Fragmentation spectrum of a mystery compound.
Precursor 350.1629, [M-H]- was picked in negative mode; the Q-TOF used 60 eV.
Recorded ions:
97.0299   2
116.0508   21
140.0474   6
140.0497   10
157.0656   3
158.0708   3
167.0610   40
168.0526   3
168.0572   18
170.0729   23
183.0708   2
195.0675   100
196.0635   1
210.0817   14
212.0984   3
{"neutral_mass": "351.1695", "precursor_ion": "C19H20N5O2-", "fragments": "195.0675 C11H7N4-", "formula": "C19H21N5O2", "rdbe": "12", "groups": "alcohol, aniline nitrogen, benzene ring", "smiles": "OC1C2CC(CNc3ccc4nnc(-c5ccccc5)n4n3)C(C2)C1O"}
